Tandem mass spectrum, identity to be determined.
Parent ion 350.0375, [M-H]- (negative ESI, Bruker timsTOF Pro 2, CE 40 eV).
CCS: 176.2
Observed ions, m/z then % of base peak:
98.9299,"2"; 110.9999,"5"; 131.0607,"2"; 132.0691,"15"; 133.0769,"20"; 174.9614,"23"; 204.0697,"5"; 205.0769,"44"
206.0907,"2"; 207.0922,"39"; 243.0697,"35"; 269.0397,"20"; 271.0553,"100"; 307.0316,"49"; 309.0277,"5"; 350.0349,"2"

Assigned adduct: [M-H]-. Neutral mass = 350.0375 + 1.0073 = 351.0448 Da.
Elemental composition C15H14ClN3O3S (+1.0 ppm, RDBE 10), picked from 125 formulas within 10 ppm.
Explained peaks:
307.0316 C14H12ClN2O2S-, loss of isocyanic acid (CHNO)
271.0553 C14H11N2O2S-, loss of CH2ClNO
269.0397 C14H9N2O2S-, loss of CH4ClNO
174.9614 C6H4ClO2S-, loss of C9H9N3O
133.0769 C8H9N2-, loss of C7H4ClNO3S
132.0691 C8H8N2-, loss of C7H5ClNO3S
110.9999 C6H4Cl-, loss of C9H9N3O3S
Suggested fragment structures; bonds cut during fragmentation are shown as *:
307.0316 *N1CCc2ccc(NS(=O)(=O)c3ccccc3Cl)cc21
271.0553 *c1ccccc1S(=O)(=O)Nc1ccc2c(c1)N(*)CC2
269.0397 *c1ccccc1S(=O)(=O)Nc1ccc2c(c1)N(*)CC2
174.9614 *S(=O)(=O)c1ccccc1Cl
Confirmed: S(=O)(=O)(Nc1ccc2c(c1)N(C(N)=O)CC2)c1ccccc1Cl (C15H14ClN3O3S).
